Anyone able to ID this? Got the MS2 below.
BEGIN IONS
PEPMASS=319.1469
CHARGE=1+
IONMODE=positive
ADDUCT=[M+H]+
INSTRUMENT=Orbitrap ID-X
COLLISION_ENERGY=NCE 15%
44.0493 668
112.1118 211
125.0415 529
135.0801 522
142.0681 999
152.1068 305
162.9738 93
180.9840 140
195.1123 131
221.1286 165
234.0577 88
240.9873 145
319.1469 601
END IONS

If [M+H]+ is correct, the neutral compound is 319.1469 - 1.0073 = 318.1396 Da.
How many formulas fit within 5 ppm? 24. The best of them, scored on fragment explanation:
C12H23ClN6S +0.9 ppm, 60%
C17H22N2O2S -1.8 ppm, 86%
C8H24FN6O2PS -2.2 ppm, 77%
C10H19FN8OS +3.0 ppm, 85%
C10H22N8S2 -4.0 ppm, 64%
Result: C17H22N2O2S (-1.8 ppm, RDBE 8). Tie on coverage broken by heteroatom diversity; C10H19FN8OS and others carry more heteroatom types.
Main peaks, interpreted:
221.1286 C12H17N2O2+, loss of C5H6S
195.1123 C10H15N2O2+, loss of C7H8S
152.1068 C9H14NO+, loss of C8H9NOS
142.0681 C7H12NS+, loss of C10H11NO2
135.0801 C9H11O+, loss of C8H12N2OS
125.0415 C7H9S+, loss of C10H14N2O2
44.0493 C2H6N+, loss of C15H17NO2S
Bond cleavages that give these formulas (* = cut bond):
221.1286 *C(C)NC(=O)NCCc1ccc(OC)cc1
195.1123 *NC(=O)NCCc1ccc(OC)cc1
152.1068 *NCCc1ccc(OC)cc1
142.0681 *NC(C)Cc1cccs1
We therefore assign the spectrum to COc1ccc(CCNC(=O)NC(C)Cc2cccs2)cc1, a compound of formula C17H22N2O2S.
